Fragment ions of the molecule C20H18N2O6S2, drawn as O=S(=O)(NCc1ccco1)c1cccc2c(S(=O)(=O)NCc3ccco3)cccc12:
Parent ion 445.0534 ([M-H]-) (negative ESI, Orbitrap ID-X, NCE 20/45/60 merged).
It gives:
HIGH (over 30%):
64.9695 [HO2S-] 445.0509 [C20H17N2O6S2-]
MID (5 to 30%):
63.9617 [O2S-] 67.0182 [C4H3O-] 142.0650 157.9905 [C5H4NO3S-] 160.0060 [C5H6NO3S-] 206.0265 [C10H8NO2S-] 222.0907 286.0524 313.0630 381.0891
